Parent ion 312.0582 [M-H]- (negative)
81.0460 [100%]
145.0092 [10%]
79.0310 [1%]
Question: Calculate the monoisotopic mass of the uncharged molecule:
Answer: 313.0652
Question: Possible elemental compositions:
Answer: C13H16ClN3O2S (+1.0 ppm), C7H11F3N7O2P (-2.9 ppm), C11H7N9O3 (-5.5 ppm); 63 CHNOPSFCl formulas within 10 ppm
Question: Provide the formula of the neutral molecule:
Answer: C13H16ClN3O2S
Question: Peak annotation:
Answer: 81.0460 C4H5N2-
Question: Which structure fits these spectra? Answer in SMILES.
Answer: CCC(NS(=O)(=O)c1cnn(C)c1)c1cccc(Cl)c1
Question: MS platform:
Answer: Bruker timsTOF Pro 2
Question: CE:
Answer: 60 eV
Question: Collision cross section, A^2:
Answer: 168.6
